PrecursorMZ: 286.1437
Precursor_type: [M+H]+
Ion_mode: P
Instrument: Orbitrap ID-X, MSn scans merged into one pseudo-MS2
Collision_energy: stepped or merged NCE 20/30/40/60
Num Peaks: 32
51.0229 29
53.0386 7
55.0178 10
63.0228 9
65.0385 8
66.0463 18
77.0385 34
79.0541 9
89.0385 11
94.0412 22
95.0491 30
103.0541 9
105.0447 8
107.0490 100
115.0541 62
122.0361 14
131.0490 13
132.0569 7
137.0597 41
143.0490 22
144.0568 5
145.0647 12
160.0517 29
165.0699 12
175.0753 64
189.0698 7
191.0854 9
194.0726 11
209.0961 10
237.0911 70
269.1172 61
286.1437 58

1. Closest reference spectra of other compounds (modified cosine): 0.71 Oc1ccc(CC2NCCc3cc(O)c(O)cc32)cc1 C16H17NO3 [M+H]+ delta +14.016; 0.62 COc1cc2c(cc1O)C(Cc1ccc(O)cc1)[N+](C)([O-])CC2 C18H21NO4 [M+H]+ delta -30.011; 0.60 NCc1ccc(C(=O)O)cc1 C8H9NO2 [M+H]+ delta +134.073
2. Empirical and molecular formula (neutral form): C17H19NO3
3. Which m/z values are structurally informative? 107.0490 = hydroxybenzyl; 77.0385 = phenyl
4. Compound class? Organoheterocyclic compounds > Isoquinolines and derivatives
5. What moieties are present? phenol, methoxy, secondary amine, benzene ring
6. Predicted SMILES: COc1cc2c(cc1O)C(Cc1ccc(O)cc1)NCC2
7. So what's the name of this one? Coclaurine
8. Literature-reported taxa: Annona muricata, Stephania excentrica, Ziziphus jujuba and others
